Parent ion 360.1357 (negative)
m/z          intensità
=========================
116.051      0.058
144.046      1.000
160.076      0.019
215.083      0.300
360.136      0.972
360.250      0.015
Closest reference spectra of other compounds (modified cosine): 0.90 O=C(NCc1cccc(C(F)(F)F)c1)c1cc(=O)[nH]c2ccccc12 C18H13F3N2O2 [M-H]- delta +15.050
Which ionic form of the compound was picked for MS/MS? [M-H]-
MolecularFormula: C21H19N3O3
Annotated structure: O=C(NCc1cccc(NC(=O)C2CC2)c1)c1cc2ccccc2c(=O)[nH]1
Name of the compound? N-[(3-cyclopropaneamidophenyl)methyl]-1-oxo-1,2-dihydroisoquinoline-3-carboxamide
Instrument: Bruker timsTOF Pro 2
CE: stepped 20/40/60 eV
Collision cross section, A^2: 186.9
